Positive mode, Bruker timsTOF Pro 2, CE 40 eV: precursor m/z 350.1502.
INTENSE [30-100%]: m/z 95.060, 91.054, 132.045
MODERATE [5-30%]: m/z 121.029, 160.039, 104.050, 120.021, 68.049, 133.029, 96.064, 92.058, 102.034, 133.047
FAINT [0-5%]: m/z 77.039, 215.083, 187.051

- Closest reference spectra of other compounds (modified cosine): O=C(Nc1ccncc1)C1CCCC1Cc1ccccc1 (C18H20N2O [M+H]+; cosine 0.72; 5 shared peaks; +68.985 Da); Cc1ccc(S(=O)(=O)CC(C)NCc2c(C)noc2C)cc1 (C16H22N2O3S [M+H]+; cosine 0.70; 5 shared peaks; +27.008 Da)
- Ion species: [M+H]+
- Which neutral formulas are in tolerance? C20H19N3O3 (+0.8 ppm), C11H25ClFN3O6 (+3.8 ppm), C11H26Cl2FN5O2 (-5.3 ppm), C15H17F2N7O (-9.6 ppm); 65 CHNOPSFCl formulas within 10 ppm
- Which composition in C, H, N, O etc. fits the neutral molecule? C20H19N3O3
- Determine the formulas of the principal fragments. 160.039 C9H6NO2+; 132.045 C8H6NO+; 121.029 C7H5O2+; 95.060 C5H7N2+; 91.054 C7H7+
- Neutral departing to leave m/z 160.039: C11H14N2O
- Are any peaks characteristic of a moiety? 91.054 = benzyl/tropylium; 77.039 = phenyl
- Structural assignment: O=C(NCc1ccccc1)c1ccccc1OCc1nc(C2CC2)no1
